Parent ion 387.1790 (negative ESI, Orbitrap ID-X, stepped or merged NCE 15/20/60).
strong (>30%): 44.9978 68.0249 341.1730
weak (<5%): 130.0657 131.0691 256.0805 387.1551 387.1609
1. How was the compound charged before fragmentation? [M+HCOO]-
2. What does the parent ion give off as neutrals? CH2O2 (formic acid from the adduct) to 341.1730
3. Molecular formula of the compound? C17H22N6O2
4. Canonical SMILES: NC(=O)C1CCCN(c2ccc(C(=O)NCCn3cncn3)cc2)C1
5. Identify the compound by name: 1-(4-{[2-(1H-1,2,4-triazol-1-yl)ethyl]carbamoyl}phenyl)piperidine-3-carboxamide
